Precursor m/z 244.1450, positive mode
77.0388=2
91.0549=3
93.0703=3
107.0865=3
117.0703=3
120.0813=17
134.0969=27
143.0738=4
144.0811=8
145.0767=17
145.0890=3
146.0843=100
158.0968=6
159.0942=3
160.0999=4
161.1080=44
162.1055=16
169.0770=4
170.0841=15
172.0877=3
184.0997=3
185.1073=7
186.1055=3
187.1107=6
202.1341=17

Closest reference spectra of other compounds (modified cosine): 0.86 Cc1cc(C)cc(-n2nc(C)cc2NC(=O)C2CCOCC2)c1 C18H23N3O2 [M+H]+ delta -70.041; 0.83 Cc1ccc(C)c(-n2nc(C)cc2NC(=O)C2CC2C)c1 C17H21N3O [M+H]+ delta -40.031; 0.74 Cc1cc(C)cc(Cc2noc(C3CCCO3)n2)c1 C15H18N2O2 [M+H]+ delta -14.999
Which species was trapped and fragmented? [M+H]+
Possible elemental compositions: C14H17N3O (+2.3 ppm), C11H18FN3O2 (-2.4 ppm), C13H22ClNO (-5.2 ppm), C9H17F4N3 (+7.7 ppm); 8 CHNOPSFCl formulas within 10 ppm
What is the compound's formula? C14H17N3O
Fingerprint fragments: 77.0388 = phenyl
Structural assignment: CC(=O)Nc1cc(C)nn1-c1ccc(C)cc1C
Compound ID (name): N-[1-(2,4-dimethylphenyl)-3-methyl-1H-pyrazol-5-yl]acetamide
Instrument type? Bruker timsTOF Pro 2
Energy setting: 40 eV
Collision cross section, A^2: 156.4
